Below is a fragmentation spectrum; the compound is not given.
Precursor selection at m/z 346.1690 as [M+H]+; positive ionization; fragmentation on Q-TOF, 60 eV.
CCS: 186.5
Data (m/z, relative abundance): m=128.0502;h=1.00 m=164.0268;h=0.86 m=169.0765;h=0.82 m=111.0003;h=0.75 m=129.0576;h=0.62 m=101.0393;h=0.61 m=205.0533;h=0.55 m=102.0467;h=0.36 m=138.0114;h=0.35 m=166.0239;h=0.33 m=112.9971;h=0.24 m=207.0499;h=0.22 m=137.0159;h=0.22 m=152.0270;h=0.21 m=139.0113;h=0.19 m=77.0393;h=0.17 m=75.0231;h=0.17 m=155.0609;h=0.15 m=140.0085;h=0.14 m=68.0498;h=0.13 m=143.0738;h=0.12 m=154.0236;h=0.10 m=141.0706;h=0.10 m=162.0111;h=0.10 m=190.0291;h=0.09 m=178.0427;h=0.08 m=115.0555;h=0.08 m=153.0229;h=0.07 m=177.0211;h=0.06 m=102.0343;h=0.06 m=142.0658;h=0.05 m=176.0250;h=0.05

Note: [M+H]+ assumed; M = 346.1690 - 1.0073 = 345.1617 Da.
Considering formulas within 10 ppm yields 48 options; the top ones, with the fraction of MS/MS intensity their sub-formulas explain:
C19H24ClN3O +2.7 ppm, 84%
C18H24N3O2P +3.2 ppm, 84%
C17H20FN5O2 +4.7 ppm, 84%
C20H19N5O +8.0 ppm, 75%
Tie-break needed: C19H24ClN3O = C18H24N3O2P on fragment coverage. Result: C19H24ClN3O (+2.7 ppm, RDBE 9).
Here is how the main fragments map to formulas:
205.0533 C11H10ClN2+, loss of C8H15NO
169.0765 C11H9N2+, loss of C8H16ClNO
155.0609 C10H7N2+, loss of C9H18ClNO
111.0003 C6H4Cl+, loss of C13H21N3O
77.0393 C6H5+, loss of C13H20ClN3O; phenyl
75.0231 C6H3+, loss of C13H22ClN3O
68.0498 C4H6N+, loss of C15H19ClN2O
Taken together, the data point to Cc1nn(-c2ccccc2Cl)cc1CNCC(O)(C1CC1)C1CC1 (C19H24ClN3O).
